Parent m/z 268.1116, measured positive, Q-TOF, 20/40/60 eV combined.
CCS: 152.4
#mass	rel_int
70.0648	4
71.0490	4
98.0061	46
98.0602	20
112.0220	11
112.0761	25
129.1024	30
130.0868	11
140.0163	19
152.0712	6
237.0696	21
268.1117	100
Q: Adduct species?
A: [M+H]+
Q: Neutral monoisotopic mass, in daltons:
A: 267.1041
Q: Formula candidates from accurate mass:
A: C12H17N3O2S (+0.7 ppm), C12H14F5N (-1.2 ppm), C9H15F6NO (-5.5 ppm), C9H16ClF2N5 (-7.1 ppm); 21 CHNOPSFCl formulas within 10 ppm
Q: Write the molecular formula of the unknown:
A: C12H17N3O2S
Q: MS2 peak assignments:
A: 237.0696 C11H13N2O2S+, 152.0712 C8H10NO2+, 140.0163 C6H6NOS+, 129.1024 C6H13N2O+, 112.0761 C6H10NO+, 112.0220 C5H6NS+, 98.0602 C5H8NO+, 98.0061 C4H4NS+
Q: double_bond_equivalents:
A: 6
Q: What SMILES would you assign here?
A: CN1CC(NC(=O)CCc2cncs2)CCC1=O
